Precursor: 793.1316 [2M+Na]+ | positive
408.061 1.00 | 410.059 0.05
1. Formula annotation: C16H14F3N3O3S
2. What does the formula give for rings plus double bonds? 10
3. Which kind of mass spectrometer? Bruker timsTOF Pro 2
4. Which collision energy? 40 eV
5. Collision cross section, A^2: 259.4
